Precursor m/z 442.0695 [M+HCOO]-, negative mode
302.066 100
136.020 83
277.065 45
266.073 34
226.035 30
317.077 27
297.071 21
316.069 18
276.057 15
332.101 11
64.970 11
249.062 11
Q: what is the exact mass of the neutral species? 397.0708
Elemental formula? C17H14F3N3O3S
Interpreted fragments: 64.970 HO2S-
Resolved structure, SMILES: c1cc(-n2nc(C(F)F)cc2-c2ccc(OC)c(F)c2)ccc1S(N)(=O)=O
Record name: Deracoxib
MS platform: Orbitrap ID-X
Which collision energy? NCE 60
